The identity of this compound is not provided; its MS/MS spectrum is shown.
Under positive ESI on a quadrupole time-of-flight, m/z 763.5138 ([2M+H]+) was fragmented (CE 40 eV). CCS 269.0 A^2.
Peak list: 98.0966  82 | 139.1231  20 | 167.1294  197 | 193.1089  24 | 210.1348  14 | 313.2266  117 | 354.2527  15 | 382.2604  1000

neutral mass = 381.2529
precursor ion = C44H63N10O2+
fragments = 382.2604 C22H32N5O+; 313.2266 C20H29N2O+; 167.1294 C8H15N4+; 98.0966 C6H12N+
formula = C22H31N5O
rdbe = 10
groups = urea; benzene ring; piperidine
smiles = O=C(NCC1(Cc2ccccc2)CCCC1)N1CCC(Cn2ccnn2)CC1
